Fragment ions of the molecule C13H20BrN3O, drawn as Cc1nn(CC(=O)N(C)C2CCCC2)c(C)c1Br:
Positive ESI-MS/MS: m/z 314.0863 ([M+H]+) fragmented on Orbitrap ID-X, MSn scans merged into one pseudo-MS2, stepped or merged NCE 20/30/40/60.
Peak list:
large (> 30 %) | 186.987 [C6H8BrN2+]; 246.024 [C8H13BrN3O+]; 314.087 [C13H21BrN3O+]
medium (5–30 %) | 107.060 [C6H7N2+]; 80.049 [C5H6N+]; 81.057 [C5H7N+]; 92.933; 67.042 [C4H5N+]; 42.034 [C2H4N+]; 79.054 [C6H7+]; 145.960; 108.068 [C6H8N2+]; 159.976
small (≤ 5 %) | 69.070 [C5H9+]; 174.987 [C5H8BrN2+]; 95.049 [C6H7O+]; 105.929; 44.050 [C2H6N+]; 80.062 [C6H8+]; 66.034 [C4H4N+]
